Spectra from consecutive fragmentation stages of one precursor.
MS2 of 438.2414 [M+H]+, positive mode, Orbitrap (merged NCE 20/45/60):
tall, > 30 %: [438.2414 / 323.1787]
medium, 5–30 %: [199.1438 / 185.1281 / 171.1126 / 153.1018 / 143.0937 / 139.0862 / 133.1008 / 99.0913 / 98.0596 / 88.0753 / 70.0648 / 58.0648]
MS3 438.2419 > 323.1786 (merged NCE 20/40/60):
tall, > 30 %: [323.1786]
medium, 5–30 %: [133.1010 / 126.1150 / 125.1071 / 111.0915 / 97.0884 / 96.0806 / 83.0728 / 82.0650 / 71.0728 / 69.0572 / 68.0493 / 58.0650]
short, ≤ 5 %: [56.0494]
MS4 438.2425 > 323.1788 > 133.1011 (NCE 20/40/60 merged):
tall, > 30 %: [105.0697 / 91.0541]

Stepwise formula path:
C22H36N3O4S+ -(C5H9NO2)-> C17H27N2O2S+ -(C7H14N2O2S)-> C10H13+
{"formula": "C22H35N3O4S", "smiles": "COCCN1CCC(N2CCCN(S(=O)(=O)c3c(C)c(C)cc(C)c3C)CC2)C1=O", "name": "1-(2-METHOXYETHYL)-3-[4-(2,3,5,6-TETRAMETHYLBENZENESULFONYL)-1,4-DIAZEPAN-1-YL]PYRROLIDIN-2-ONE"}
